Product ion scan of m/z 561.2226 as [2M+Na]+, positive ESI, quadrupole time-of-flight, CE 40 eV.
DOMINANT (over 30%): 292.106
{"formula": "C15H15N3O2", "fragments": "292.106 C15H15N3NaO2+"}
